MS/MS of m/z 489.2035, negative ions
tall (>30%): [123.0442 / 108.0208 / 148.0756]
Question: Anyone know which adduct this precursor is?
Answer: [M+HCOO]-
Question: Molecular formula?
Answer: C27H28N2O4
Question: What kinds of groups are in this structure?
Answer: amide, methoxy, benzene ring, indole
Question: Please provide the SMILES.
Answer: c1cc(C(c2c[nH]c3ccccc23)N(CC)C(=O)COc2ccccc2OC)ccc1OC
Question: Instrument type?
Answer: Orbitrap ID-X
Question: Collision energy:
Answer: NCE 60
